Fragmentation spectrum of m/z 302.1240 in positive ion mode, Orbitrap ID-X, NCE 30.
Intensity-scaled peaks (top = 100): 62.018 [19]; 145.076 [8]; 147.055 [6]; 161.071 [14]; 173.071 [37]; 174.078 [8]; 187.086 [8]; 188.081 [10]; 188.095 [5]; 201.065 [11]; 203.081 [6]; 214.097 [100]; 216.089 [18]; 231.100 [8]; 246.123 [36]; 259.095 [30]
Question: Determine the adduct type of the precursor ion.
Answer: [M+H]+
Question: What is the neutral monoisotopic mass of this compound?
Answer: 301.1175
Question: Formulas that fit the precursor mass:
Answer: C10H19F3N3O2P (+0.1 ppm), C14H23NO2S2 (-1.0 ppm), C9H15F4N5O2 (+1.8 ppm), C9H24ClN5S2 (+1.9 ppm), C14H15N5O3 (-2.5 ppm); 16 CHNOPSFCl formulas within 5 ppm
Question: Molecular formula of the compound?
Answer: C14H15N5O3
Question: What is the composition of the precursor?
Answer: C14H16N5O3+
Question: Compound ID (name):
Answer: N-(2-METHOXYETHYL)-7-METHYL-4-OXO-4H,5H-[1,2,3]TRIAZOLO[1,5-A]QUINOXALINE-3-CARBOXAMIDE
Question: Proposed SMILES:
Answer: COCCNC(=O)c1nnn2c1c(=O)[nH]c1cc(C)ccc12
